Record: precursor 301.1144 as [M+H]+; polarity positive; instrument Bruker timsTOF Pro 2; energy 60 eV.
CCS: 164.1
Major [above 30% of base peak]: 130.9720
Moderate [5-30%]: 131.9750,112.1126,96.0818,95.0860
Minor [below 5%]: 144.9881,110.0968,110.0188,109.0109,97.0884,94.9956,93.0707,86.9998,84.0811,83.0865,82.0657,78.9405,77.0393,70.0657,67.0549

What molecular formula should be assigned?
C14H21ClN2OS
SMILES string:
CC1CCCN(C(=O)CCc2cc(Cl)cs2)C1CN
